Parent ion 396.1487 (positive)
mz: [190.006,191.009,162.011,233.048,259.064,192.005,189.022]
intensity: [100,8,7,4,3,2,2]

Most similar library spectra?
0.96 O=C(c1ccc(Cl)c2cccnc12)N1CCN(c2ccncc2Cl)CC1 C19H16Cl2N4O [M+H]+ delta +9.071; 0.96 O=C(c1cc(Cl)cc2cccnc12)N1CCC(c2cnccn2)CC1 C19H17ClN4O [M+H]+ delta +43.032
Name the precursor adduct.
[M+H]+
Elemental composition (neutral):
C22H22ClN3O2
Give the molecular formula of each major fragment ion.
233.048 C12H10ClN2O+; 190.006 C10H5ClNO+; 162.011 C9H5ClN+
Structure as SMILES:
C(C)Oc1ccccc1N1CCN(C(=O)c2ccc(Cl)c3cccnc23)CC1
Which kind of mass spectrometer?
Bruker timsTOF Pro 2
Collision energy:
40 eV
CCS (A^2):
187.4
